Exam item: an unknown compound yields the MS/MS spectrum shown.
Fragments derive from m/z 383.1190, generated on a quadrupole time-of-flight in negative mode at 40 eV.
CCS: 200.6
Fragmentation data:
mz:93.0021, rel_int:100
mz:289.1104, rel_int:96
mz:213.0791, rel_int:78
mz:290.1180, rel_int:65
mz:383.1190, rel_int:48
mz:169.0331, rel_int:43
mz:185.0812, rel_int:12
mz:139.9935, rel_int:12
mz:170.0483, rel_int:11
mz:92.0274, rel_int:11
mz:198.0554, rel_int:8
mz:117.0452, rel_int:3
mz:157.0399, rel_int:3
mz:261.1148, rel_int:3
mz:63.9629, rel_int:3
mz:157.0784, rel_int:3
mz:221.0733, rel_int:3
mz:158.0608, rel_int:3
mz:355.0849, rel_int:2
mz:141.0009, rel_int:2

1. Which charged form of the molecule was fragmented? [M-H]-
2. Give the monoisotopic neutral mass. 384.1256
3. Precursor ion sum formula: C19H19N4O3S-
4. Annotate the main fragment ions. 289.1104 C17H13N4O-; 213.0791 C11H9N4O-; 169.0331 C8H9O2S-; 93.0021 C2H5O2S-
5. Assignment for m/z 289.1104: C17H13N4O-
6. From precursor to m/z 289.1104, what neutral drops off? C2H6O2S
7. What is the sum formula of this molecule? C19H20N4O3S
8. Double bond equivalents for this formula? 12
9. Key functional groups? amide; benzene ring
10. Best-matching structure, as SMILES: CCS(=O)(=O)c1cccc(C(=O)Nc2cccc(-c3nnc(C)n3C)c2)c1
